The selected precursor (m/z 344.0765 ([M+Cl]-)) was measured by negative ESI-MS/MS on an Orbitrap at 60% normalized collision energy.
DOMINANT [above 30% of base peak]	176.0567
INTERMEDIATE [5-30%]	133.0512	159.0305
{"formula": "C12H15N5O5", "smiles": "NC(=O)c1cn(C2OC(CO)C(O)C2O)c2ncnc(N)c12", "name": "sangivamycin", "main_family": "Streptomycetaceae"}
